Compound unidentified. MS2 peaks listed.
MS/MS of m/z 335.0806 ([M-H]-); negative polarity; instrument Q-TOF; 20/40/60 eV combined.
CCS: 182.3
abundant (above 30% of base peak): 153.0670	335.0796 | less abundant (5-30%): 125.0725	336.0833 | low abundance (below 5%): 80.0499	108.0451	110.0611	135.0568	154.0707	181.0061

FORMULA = C16H17ClN2O4
SMILES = CC(C)c1ocnc1C(=O)NC(CC(=O)O)c1ccc(Cl)cc1
NAME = 3-(4-chlorophenyl)-3-{[5-(propan-2-yl)-1,3-oxazol-4-yl]formamido}propanoic acid
